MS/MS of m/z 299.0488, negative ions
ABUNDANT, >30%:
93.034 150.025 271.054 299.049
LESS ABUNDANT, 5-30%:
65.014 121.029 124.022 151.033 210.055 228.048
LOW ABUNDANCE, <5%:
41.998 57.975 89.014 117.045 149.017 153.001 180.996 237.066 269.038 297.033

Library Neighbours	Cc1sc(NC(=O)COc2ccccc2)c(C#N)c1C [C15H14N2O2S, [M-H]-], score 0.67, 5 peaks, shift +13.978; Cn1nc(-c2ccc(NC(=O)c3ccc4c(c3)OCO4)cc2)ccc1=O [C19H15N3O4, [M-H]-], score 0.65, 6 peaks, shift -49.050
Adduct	[M-H]-
Candidate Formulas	C11H16F3O2PS (0.0 ppm), C15H12N2O3S (-2.6 ppm), C7H11ClF2N6O3 (+3.8 ppm), C23H8O (-4.8 ppm); 32 CHNOPSFCl formulas within 5 ppm
Formula	C15H12N2O3S
Smiles	Cc1sc(NC(=O)c2ccc3c(c2)OCO3)c(C#N)c1C
Instrument	Orbitrap ID-X
Collision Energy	NCE 45%
